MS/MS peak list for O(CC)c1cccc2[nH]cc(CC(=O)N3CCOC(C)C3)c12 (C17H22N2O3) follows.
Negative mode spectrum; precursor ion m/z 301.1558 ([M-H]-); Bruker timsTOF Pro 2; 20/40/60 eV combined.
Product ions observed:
<pre>
115.0423 | 7
144.0451 | 63
171.0322 | 61
272.1167 | 91
301.1568 | 100
</pre>
Ion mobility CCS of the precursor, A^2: 168.5
